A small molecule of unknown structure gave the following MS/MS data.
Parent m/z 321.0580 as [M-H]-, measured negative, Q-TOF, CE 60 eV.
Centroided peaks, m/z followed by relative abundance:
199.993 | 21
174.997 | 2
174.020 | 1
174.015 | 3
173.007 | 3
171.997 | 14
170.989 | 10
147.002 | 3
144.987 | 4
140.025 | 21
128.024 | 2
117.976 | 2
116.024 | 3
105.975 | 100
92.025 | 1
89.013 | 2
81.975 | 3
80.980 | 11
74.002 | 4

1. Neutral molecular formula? C14H15ClN4OS
2. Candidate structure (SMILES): O=C(Nc1cnc(-c2ccc(Cl)s2)nc1)N1CCCCC1
